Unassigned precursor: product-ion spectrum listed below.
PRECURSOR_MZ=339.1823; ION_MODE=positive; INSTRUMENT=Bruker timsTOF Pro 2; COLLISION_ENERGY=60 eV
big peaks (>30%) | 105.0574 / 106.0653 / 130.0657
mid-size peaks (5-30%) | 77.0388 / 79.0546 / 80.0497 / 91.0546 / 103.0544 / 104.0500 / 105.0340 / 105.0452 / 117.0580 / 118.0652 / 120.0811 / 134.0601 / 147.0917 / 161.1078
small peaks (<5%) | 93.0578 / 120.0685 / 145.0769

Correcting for [M+H]+, the parent compound comes out at 339.1823 - 1.0073 = 338.1750 Da.
Accurate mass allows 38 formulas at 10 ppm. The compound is C19H22N4O2 (+2.2 ppm, 11 rings plus double bonds).
Working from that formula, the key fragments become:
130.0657 C9H8N+, loss of C10H15N3O2
106.0653 C7H8N+, loss of C12H15N3O2
105.0574 C7H7N+, loss of C12H16N3O2
105.0452 C6H5N2+, loss of C13H18N2O2
104.0500 C7H6N+, loss of C12H17N3O2
91.0546 C7H7+, loss of C12H16N4O2; benzyl/tropylium
77.0388 C6H5+, loss of C13H18N4O2; phenyl
Likely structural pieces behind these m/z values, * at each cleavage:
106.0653 *NCc1ccc(*)cc1
105.0574 *NCc1ccc(*)cc1
104.0500 *NCc1ccc(*)cc1
91.0546 *Cc1ccc(*)cc1
The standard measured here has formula C19H22N4O2 and structure CN1C(=O)CC(CNCc2ccc(C(N)=O)cc2)C1c1ccncc1.
Stereoisomers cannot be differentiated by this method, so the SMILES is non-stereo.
